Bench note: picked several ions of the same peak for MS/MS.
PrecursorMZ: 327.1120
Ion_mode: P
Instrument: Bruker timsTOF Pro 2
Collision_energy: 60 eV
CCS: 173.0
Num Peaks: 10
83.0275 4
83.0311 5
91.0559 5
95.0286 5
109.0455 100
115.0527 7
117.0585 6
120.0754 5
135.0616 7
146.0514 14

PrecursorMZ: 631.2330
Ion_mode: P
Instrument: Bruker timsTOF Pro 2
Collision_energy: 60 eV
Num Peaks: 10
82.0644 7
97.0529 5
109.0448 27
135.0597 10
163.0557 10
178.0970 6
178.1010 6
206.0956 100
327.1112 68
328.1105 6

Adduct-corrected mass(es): 304.1228 from 327.1120 as [M+Na]+, 304.1219 from 631.2330 as [2M+Na]+.
- Elemental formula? C16H17FN2O3
- Product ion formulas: from the [2M+Na]+ precursor, 163.0557 C10H8FO+; 135.0597 C9H8F+; 109.0448 C7H6F+; 82.0644 C5H8N+
- Molecular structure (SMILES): C(=O)(c1cc(CO)on1)N1CCCC1Cc1ccc(F)cc1
